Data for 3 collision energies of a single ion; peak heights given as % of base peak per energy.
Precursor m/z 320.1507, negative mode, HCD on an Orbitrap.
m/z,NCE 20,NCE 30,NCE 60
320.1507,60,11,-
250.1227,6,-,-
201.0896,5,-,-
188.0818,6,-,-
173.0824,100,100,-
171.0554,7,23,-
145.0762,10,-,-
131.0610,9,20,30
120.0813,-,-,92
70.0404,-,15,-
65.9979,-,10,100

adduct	[M-H]-
formula	C18H19N5O
name	5-amino-1-benzyl-N-(3,4-dimethylphenyl)-1H-1,2,3-triazole-4-carboxamide
smiles	Cc1ccc(NC(=O)c2nnn(Cc3ccccc3)c2N)cc1C
